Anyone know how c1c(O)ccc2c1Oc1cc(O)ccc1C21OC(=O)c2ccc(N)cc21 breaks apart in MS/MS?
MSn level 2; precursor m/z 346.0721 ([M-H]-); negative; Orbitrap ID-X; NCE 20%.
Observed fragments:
strong (>30%): 302.081 [C19H12NO3-] 346.070 [C20H12NO5-]
medium (5-30%): 301.073 [C19H11NO3-]
weak (<5%): 300.066 [C19H10NO3-]
